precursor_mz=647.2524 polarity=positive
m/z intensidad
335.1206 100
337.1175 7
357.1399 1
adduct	[2M+Na]+
neutral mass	312.1308
formula	C15H21FN2O2S
instrument	Bruker timsTOF Pro 2
collision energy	40 eV
ccs	244.6
